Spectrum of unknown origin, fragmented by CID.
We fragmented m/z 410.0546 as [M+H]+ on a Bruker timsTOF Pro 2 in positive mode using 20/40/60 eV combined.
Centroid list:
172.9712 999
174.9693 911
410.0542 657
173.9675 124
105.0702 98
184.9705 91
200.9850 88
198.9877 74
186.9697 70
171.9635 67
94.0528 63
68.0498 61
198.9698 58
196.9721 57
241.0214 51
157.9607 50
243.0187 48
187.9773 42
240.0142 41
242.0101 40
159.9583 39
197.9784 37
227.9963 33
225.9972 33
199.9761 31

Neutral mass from [M+H]+: 410.0546 - 1.0073 = 409.0473 Da.
Allowing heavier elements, C17H20BrN3O2S fits at +3.3 ppm (RDBE 9).
Fragment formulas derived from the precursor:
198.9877 C7H8BrN2+, loss of C10H13NO2S
184.9705 C6H6BrN2+, loss of C11H15NO2S
172.9712 C5H6BrN2+, loss of C12H15NO2S
171.9635 C5H5BrN2+, loss of C12H16NO2S
105.0702 C8H9+, loss of C9H12BrN3O2S
94.0528 C5H6N2+, loss of C12H15BrNO2S
68.0498 C4H6N+, loss of C13H15BrN2O2S
Fragment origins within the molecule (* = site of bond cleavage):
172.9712 *N(*)c1ccc(Br)cn1
171.9635 *N(*)c1ccc(Br)cn1
105.0702 *c1ccc(C)c(C)c1
The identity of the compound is Cc1ccc(S(=O)(=O)N2CCN(c3ccc(Br)cn3)CC2)cc1C, formula C17H20BrN3O2S.
